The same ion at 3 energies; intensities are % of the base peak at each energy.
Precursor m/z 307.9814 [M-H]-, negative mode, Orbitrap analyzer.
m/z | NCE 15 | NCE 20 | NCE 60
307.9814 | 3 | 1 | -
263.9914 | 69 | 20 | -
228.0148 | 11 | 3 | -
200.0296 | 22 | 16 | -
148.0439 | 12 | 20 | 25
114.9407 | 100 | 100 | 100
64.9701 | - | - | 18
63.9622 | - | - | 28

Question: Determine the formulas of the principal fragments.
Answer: 263.9914 C9H11ClNO2S2-; 228.0148 C9H10NO2S2-; 148.0439 C5H10NO2S-; 114.9407 C4ClS-; 64.9701 HO2S-; 63.9622 O2S-
Question: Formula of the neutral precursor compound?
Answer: C10H12ClNO4S2
Question: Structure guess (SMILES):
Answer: O=C(O)c1cc(S(=O)(=O)N2CCCCC2)sc1Cl
